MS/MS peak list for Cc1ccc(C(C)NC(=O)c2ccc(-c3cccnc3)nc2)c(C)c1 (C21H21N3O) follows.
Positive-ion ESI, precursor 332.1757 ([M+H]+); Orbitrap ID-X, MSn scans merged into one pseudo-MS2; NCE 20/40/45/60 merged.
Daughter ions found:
peak_mz	intensity	Ion
78.0337	0.07	C5H4N+
96.0443	0.07
130.0650	0.20	C9H8N+
146.0599	0.07
155.0602	0.09	C10H7N2+
173.0710	0.28
200.0818	1.00	C11H10N3O+
332.1757	0.75	C21H22N3O+
